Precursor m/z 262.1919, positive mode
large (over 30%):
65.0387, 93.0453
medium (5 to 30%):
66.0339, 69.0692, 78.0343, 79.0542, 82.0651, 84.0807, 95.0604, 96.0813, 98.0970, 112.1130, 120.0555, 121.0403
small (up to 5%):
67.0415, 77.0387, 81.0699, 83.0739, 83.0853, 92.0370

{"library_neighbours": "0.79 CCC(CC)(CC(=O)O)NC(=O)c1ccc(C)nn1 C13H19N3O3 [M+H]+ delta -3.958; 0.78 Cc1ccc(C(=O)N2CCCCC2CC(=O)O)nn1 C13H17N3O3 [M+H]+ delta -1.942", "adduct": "[M+H]+", "formula": "C15H23N3O", "precursor_ion": "C15H24N3O+", "smiles": "CCC1(CC)CCCN(C(=O)c2ccc(C)nn2)C1", "instrument": "Bruker timsTOF Pro 2", "collision_energy": "60 eV", "ccs": "163.6"}
